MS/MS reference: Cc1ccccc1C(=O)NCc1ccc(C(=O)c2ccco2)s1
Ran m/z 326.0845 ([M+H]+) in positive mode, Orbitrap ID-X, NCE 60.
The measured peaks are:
dominant (> 30 %): [119.0489 [C8H7O+], 163.0210 [C9H7OS+]]
intermediate (5–30 %): [91.0540 [C7H7+], 95.0125 [C5H3O2+], 191.0160 [C10H7O2S+]]
minor (≤ 5 %): [109.0646, 110.9897 [C5H3OS+], 134.0183 [C8H6S+], 135.0261 [C8H7S+]]
